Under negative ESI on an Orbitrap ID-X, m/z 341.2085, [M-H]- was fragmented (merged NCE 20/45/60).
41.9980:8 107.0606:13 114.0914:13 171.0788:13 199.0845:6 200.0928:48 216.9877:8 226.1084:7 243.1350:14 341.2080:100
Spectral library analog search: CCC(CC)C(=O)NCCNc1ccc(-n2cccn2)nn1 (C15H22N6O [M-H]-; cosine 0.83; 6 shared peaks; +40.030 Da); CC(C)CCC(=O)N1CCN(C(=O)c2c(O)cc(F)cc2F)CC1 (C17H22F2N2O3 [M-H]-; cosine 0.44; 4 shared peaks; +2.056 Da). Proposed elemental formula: C18H26N6O. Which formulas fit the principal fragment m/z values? 243.1350 C12H15N6-; 200.0928 C10H10N5-; 114.0914 C6H12NO-; 107.0606 C6H7N2-; 41.9980 CNO-. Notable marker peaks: 41.9980 = cyanate. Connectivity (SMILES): CCC(CC)C(=O)NCCNc1ccc(Nc2cccc(C)n2)nn1.
